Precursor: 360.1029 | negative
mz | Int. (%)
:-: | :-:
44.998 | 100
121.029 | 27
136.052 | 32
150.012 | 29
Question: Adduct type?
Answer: [M+HCOO]-
Question: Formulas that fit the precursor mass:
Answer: C9H17N9S2 (-0.4 ppm), C16H17N3O2S (+1.7 ppm), C13H18FN3O3S (-1.9 ppm), C13H15F6NO (-3.4 ppm), C15H22ClNO2S (-4.1 ppm); 23 CHNOPSFCl formulas within 5 ppm
Question: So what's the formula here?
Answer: C16H17N3O2S
Question: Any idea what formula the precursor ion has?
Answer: C17H18N3O4S-
Question: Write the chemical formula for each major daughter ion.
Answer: 121.029 C7H5O2-
Question: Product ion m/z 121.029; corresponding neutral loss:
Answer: C10H13N3O2S
Question: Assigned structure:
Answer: COc1ccc(CCNc2ncnc3sccc23)cc1OC
Question: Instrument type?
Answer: Orbitrap ID-X
Question: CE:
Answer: NCE 60%
